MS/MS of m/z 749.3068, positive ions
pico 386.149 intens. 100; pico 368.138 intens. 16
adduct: [2M+Na]+
neutral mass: 363.1583
formula: C21H21N3O3
fragments: 386.149 C21H21N3NaO3+; 368.138 C21H19N3NaO2+
instrument: Bruker timsTOF Pro 2
collision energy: 20/40/60 eV combined
ccs: 270.0
